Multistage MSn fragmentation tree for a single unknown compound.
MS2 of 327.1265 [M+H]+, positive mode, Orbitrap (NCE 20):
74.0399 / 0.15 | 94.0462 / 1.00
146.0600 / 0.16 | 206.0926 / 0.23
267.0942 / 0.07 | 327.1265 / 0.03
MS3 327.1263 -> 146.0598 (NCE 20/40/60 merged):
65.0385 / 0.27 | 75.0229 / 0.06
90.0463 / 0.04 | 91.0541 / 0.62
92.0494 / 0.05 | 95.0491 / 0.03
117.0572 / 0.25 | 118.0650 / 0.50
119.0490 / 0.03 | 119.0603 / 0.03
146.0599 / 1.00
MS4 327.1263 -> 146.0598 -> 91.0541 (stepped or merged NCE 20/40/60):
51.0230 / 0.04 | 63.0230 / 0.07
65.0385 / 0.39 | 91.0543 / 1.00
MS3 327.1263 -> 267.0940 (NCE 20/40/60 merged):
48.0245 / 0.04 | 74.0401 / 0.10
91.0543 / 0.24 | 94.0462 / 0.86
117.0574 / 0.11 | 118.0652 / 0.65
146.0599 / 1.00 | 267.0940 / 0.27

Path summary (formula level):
C14H17F2N4O3+ -(C5H9F2N3O2)-> C9H8NO+ -(C2HNO)-> C7H7+
C14H17F2N4O3+ -(CH4N2O)-> C13H13F2N2O2+
formula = C14H16F2N4O3
smiles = NC(CC(F)F)C(=O)Nc1ccc(C2CC(=O)NC(=O)N2)cc1
